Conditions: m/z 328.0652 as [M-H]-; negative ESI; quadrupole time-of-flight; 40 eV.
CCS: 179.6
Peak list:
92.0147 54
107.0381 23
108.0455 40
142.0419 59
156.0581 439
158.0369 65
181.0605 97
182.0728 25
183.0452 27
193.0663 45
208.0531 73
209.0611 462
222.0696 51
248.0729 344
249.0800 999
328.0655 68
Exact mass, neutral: 329.0722
Identify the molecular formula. C17H15NO4S
What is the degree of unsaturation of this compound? 11
Please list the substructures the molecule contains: phenol, methoxy, aniline nitrogen, sulfonamide, benzene ring
Predicted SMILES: COc1ccc2cc(S(=O)(=O)Nc3cccc(O)c3)ccc2c1
